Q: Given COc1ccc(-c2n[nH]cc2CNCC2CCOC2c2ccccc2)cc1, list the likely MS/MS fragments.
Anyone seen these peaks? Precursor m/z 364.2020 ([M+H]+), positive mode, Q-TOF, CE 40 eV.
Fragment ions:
    156.0683 3
    160.0763 19
    170.0607 9
    172.0643 15
    187.0873 100
Collision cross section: 254.0
